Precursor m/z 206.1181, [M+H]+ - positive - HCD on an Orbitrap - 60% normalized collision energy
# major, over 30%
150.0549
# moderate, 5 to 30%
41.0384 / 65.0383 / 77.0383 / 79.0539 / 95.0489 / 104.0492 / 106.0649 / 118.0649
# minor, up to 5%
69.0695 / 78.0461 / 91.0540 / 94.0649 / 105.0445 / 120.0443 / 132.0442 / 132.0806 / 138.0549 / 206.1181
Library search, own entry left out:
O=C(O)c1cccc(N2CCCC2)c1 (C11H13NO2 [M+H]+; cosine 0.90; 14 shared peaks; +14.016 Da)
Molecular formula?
C12H15NO2
Can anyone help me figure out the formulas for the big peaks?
150.0549 C8H8NO2+, 106.0649 C7H8N+, 95.0489 C6H7O+, 79.0539 C6H7+, 41.0384 C3H5+
Substructure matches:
carboxylic acid; aniline nitrogen; benzene ring; piperidine
Proposed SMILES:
O=C(O)c1ccc(N2CCCCC2)cc1
